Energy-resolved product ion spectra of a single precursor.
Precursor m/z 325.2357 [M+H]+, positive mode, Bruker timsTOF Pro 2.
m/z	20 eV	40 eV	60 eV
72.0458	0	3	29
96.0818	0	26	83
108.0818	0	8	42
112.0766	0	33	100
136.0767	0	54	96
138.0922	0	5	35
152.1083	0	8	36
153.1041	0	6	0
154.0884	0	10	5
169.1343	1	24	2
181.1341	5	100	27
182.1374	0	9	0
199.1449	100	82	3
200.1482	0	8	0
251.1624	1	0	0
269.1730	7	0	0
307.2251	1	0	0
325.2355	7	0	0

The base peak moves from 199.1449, C10H19N2O2+, at the lowest energy to 112.0766, C6H10NO+, at the highest.
Candidate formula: C15H28N6O2
Output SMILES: CN(C)C(=O)CC1(O)CCCN(Cc2nnnn2C(C)(C)C)C1
